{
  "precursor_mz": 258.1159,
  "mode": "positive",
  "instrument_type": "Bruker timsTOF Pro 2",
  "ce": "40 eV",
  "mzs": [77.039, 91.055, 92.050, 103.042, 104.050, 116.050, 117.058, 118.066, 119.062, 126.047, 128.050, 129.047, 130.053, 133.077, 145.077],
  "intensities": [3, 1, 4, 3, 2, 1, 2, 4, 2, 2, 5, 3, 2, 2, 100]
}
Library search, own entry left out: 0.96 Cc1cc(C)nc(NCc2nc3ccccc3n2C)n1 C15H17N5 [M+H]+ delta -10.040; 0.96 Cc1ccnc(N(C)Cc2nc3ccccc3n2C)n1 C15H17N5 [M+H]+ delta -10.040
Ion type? [M+H]+
Which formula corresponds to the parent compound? C13H12FN5
Main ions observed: 145.077 C9H9N2+; 128.050 C9H6N+; 77.039 C6H5+
The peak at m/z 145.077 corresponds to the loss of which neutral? C4H4FN3
Q: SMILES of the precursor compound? Cn1c(CNc2ncc(F)cn2)nc2ccccc21
